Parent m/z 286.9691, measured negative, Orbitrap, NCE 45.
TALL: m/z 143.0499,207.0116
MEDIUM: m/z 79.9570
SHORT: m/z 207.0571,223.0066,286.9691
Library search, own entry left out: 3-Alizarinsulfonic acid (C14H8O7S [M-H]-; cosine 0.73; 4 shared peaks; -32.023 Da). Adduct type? [M-H]-. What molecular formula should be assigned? C10H8O6S2. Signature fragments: 79.9570 = SO3 radical anion. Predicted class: Naphthalene sulfonic acids and derivatives. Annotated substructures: sulfonic acid; benzene ring. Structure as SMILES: O=S(=O)(O)c1cccc2c(S(=O)(=O)O)cccc12. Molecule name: 1,5-NAPHTHALENEDISULFONIC ACID.
